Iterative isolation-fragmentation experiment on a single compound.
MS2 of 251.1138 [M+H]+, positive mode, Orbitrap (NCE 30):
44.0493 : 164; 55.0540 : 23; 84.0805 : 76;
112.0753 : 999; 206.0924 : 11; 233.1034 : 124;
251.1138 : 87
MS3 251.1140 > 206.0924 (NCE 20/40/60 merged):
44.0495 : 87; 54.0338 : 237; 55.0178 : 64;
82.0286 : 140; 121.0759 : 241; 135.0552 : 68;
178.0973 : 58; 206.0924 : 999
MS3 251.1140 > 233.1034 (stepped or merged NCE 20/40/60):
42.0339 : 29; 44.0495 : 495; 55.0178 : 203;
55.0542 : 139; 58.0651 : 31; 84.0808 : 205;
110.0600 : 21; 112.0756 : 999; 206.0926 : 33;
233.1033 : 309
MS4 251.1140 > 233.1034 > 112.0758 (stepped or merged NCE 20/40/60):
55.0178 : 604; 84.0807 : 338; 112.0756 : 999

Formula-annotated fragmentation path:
C11H15N4O3+ -(CH3NO)-> C10H12N3O2+
C11H15N4O3+ -(H2O)-> C11H13N4O2+ -(C5H3N3O)-> C6H10NO+
FORMULA	C11H14N4O3
SMILES	CN1CCC(CNC(=O)c2cc(=O)[nH]cn2)C1=O
